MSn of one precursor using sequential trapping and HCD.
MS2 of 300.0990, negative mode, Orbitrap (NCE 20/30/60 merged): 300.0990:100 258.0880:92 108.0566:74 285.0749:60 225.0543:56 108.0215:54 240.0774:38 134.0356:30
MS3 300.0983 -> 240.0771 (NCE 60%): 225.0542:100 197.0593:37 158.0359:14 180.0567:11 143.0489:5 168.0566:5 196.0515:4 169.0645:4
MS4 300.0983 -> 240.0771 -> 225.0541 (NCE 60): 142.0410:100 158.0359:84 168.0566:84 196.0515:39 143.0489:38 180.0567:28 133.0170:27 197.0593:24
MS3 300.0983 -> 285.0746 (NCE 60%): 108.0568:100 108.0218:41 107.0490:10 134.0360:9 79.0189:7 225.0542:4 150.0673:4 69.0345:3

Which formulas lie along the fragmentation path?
C15H14N3O4- -(C2H4O2)-> C13H10N3O2- -(CH3)-> C12H7N3O2-
C15H14N3O4- -(CH3)-> C14H11N3O4-
{"adduct": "[M-H]-", "formula": "C15H15N3O4", "name": "2-{[3-(acetylamino)-2-pyridinyl]oxy}-5-methoxybenzamide", "smiles": "COc1ccc(Oc2ncccc2NC(C)=O)c(C(N)=O)c1"}
